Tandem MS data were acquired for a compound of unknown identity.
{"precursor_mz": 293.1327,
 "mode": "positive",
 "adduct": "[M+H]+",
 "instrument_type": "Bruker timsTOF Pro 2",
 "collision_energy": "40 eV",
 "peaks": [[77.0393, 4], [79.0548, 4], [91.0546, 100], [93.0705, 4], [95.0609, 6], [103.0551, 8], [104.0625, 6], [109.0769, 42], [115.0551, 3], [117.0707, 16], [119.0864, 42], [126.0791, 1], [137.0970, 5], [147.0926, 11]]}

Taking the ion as [M+H]+, the neutral mass is 293.1327 - 1.0073 = 292.1254 Da.
Mass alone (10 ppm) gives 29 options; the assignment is C15H20N2O2S, error +3.0 ppm, RDBE 7.
Main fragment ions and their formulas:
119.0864 C9H11+, loss of C6H10N2O2S
117.0707 C9H9+, loss of C6H12N2O2S
109.0769 C6H9N2+, loss of C9H12O2S
104.0625 C8H8+, loss of C7H13N2O2S
103.0551 C8H7+, loss of C7H14N2O2S
95.0609 C5H7N2+, loss of C10H14O2S
91.0546 C7H7+, loss of C8H14N2O2S; benzyl/tropylium
79.0548 C6H7+, loss of C9H14N2O2S
77.0393 C6H5+, loss of C9H16N2O2S; phenyl
Bond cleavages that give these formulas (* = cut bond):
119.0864 *c1ccc(C(C)C)cc1
117.0707 *c1ccc(C(C)C)cc1
109.0769 *n1cc(C)nc1CC
79.0548 *c1ccc(*)cc1
Record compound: 2-ethyl-4-methyl-1-[4-(propan-2-yl)benzenesulfonyl]-1H-imidazole [C15H20N2O2S] CCc1nc(C)cn1S(=O)(=O)c1ccc(C(C)C)cc1
